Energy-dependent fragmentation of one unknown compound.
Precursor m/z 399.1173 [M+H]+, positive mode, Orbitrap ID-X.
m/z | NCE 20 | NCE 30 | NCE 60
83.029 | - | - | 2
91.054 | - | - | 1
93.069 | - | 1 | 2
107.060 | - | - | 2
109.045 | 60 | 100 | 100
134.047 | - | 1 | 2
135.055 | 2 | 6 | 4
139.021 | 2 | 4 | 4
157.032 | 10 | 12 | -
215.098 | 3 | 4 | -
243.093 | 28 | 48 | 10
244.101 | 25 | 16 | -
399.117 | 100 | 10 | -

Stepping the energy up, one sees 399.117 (C21H20FN2O3S+) lose its lead to 109.045 (C7H6F+).
Q: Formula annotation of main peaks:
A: 243.093 C14H12FN2O+; 157.032 C7H9O2S+; 109.045 C7H6F+
Q: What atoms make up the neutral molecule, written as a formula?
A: C21H19FN2O3S
Q: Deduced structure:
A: Cc1ccc(S(=O)(=O)NN=Cc2ccc(OCc3ccccc3F)cc2)cc1
